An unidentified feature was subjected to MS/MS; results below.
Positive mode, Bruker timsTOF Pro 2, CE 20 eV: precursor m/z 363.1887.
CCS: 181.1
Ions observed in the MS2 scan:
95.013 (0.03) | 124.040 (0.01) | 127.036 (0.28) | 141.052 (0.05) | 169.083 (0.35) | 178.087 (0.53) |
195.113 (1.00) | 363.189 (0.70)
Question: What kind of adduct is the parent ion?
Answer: [M+H]+
Question: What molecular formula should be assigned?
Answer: C20H24F2N2O2
Question: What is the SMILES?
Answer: CC(C)C(NC1CCN(C(=O)c2ccco2)CC1)c1cc(F)ccc1F
Question: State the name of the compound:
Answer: N-[1-(2,5-difluorophenyl)-2-methylpropyl]-1-(furan-2-carbonyl)piperidin-4-amine
